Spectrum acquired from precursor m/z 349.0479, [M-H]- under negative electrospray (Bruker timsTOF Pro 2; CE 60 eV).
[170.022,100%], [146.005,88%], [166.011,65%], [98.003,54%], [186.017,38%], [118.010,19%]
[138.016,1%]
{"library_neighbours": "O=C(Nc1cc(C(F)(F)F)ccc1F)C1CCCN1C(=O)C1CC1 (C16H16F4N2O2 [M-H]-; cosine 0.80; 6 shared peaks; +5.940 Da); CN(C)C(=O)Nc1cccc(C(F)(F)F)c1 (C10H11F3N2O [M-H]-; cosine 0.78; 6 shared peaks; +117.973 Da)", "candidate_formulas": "C13H13F3N2O4S (+1.0 ppm), C8H14ClF3N6O2S (+3.5 ppm), C8H20Cl2N6OS2 (+9.9 ppm); 134 CHNOPSFCl formulas within 10 ppm", "formula": "C13H13F3N2O4S", "groups": "carboxylic acid; nitrile; sulfonamide; benzene ring; trifluoromethyl", "smiles": "CCCN(CC(=O)O)S(=O)(=O)c1ccc(C(F)(F)F)cc1C#N"}
